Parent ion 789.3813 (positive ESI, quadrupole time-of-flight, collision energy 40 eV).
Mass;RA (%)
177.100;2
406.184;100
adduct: [2M+Na]+
neutral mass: 383.1957
formula: C20H25N5O3
fragments: 406.184 C20H25N5NaO3+
smiles: CC(CNC(=O)N1CCCC1C(=O)NC1CC1)c1nc(-c2ccccc2)no1
name: N2-cyclopropyl-N1-[2-(3-phenyl-1,2,4-oxadiazol-5-yl)propyl]pyrrolidine-1,2-dicarboxamide
